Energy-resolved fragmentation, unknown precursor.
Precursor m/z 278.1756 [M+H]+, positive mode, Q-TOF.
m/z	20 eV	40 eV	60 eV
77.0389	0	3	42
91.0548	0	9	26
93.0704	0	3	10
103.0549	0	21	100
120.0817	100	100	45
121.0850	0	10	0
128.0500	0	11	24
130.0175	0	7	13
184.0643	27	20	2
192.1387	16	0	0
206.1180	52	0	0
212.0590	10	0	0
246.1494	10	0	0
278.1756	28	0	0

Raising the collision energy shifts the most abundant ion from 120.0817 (C8H10N+) to 103.0549 (C8H7+).
Q: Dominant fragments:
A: 246.1494 C15H20NO2+; 206.1180 C12H16NO2+; 192.1387 C12H18NO+; 128.0500 C9H6N+; 120.0817 C8H10N+; 103.0549 C8H7+; 93.0704 C7H9+; 91.0548 C7H7+
Q: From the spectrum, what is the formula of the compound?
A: C16H23NO3
Q: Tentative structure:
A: COCCC(=O)N1CC(c2ccccc2)OCC1(C)C
Q: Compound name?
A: 1-(5,5-dimethyl-2-phenylmorpholin-4-yl)-3-methoxypropan-1-one
